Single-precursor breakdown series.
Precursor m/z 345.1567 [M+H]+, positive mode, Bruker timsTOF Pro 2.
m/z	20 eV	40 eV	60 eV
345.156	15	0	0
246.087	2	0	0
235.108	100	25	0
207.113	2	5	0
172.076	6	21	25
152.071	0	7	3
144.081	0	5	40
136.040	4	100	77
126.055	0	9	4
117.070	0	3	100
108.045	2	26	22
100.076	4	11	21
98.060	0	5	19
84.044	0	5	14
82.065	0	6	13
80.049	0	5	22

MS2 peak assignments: 235.108 C12H15N2O3+; 136.040 C7H6NO2+; 108.045 C6H6NO+; 100.076 C5H10NO+; 98.060 C5H8NO+; 84.044 C4H6NO+; 82.065 C5H8N+; 80.049 C5H6N+
Deduce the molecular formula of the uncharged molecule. C17H20N4O4
In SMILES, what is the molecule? CC1OCCN(C(=O)c2cc(C3CC3)no2)C1c1nc(C2CC2)no1
